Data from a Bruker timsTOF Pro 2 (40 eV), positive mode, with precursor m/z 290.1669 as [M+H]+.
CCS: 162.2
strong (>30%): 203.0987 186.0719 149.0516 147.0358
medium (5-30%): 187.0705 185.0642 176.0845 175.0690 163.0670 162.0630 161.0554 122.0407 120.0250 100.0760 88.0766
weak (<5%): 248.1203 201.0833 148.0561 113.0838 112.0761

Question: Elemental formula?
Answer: C16H20FN3O
Question: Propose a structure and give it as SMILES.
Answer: CC1CN(c2ccc(F)cc2C#N)CC1N1CCOCC1
Question: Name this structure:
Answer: 5-fluoro-2-[3-methyl-4-(morpholin-4-yl)pyrrolidin-1-yl]benzonitrile
